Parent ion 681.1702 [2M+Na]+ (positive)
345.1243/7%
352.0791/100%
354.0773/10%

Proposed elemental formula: C15H17F2NO3S. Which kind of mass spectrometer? Bruker timsTOF Pro 2. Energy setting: 20/40/60 eV combined. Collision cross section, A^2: 250.0.
